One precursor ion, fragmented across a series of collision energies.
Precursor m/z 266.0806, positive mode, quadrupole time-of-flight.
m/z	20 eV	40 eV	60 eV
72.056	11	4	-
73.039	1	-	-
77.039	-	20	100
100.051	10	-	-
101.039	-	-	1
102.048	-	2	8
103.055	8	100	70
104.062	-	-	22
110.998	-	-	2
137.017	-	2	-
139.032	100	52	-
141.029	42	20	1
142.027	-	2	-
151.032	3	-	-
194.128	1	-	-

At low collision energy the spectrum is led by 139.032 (C8H8Cl+); at high energy, 77.039 (C6H5+) takes over.
{"adduct": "[M+H]+", "fragments": "139.032 C8H8Cl+; 104.062 C8H8+; 103.055 C8H7+; 77.039 C6H5+", "formula": "C11H12ClN5O", "smiles": "CC(NC(=O)Cn1cnnn1)c1cccc(Cl)c1"}
